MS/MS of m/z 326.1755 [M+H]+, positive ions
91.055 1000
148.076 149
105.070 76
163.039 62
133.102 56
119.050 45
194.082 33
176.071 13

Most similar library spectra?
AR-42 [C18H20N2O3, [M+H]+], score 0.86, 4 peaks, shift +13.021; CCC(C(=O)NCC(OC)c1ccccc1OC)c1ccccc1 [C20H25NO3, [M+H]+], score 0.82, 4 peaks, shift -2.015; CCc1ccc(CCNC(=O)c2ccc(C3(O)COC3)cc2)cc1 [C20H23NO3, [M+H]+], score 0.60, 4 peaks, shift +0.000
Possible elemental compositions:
C20H23NO3 (+1.3 ppm), C15H26F3NOS (-1.5 ppm), C12H28ClN5OS (-6.4 ppm), C13H28NO6P (+8.6 ppm), C18H22F3NO (+8.8 ppm); 30 CHNOPSFCl formulas within 10 ppm
Predicted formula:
C20H23NO3
Annotate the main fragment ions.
194.082 C10H12NO3+, 163.039 C9H7O3+, 148.076 C9H10NO+, 133.102 C10H13+, 119.050 C8H7O+, 105.070 C8H9+, 91.055 C7H7+
Neutral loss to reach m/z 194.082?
C10H12
Notes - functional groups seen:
carboxylic acid, amide, benzene ring
Assigned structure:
CC(C)C(c1ccccc1)N(C)C(=O)c1cccc(CC(=O)O)c1
Instrument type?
Bruker timsTOF Pro 2
Collision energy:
40 eV
CCS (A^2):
180.0
